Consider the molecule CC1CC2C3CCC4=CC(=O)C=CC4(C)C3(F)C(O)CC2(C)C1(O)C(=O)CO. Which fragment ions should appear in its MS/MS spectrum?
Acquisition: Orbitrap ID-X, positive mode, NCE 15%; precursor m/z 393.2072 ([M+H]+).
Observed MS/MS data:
279.1738 100.0 = C20H23O+ / 355.1904 94.1 = C22H27O4+ / 337.1802 64.8 = C22H25O3+
373.1989 46.2 / 319.1690 45.6 = C22H23O2+ / 147.0795 43.2
153.0906 37.6 = C9H13O2+ / 311.1643 37.1 = C20H23O3+
